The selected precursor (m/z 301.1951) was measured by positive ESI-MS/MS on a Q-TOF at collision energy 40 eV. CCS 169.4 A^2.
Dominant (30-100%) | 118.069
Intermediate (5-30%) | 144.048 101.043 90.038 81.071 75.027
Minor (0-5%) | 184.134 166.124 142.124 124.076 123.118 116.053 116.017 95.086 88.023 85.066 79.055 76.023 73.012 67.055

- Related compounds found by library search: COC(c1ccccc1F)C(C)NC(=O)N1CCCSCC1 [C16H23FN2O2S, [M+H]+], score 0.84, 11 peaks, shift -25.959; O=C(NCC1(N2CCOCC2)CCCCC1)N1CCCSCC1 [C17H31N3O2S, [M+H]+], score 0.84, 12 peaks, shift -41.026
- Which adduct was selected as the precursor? [M+H]+
- Formula: C15H28N2O2S
- What's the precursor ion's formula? C15H29N2O2S+
- Product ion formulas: 144.048 C6H10NOS+, 118.069 C5H12NS+, 101.043 C5H9S+
- Proposed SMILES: CC(C)C1OCCCC1CNC(=O)N1CCCSCC1
